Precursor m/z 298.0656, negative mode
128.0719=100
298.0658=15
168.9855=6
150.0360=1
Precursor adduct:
[M-H]-
Which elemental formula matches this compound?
C14H15ClFNO3
Annotated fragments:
128.0719 C6H10NO2-
Notes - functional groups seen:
carboxylic acid, amide, benzene ring, aryl fluoride, aryl chloride
Annotation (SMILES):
O=C(Cc1ccc(F)cc1Cl)NC1CCCC1C(=O)O
Instrument:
Bruker timsTOF Pro 2
CE:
20/40/60 eV combined
CCS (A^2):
168.4
